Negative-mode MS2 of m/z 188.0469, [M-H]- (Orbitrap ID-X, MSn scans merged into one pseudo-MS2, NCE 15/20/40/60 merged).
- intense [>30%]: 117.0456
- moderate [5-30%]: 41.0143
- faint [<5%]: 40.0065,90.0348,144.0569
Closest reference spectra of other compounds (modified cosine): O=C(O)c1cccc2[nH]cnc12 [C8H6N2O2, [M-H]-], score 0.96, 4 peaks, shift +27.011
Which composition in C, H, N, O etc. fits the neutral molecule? C9H7N3O2
Write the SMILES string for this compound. O=C(O)c1ccccc1-n1cncn1
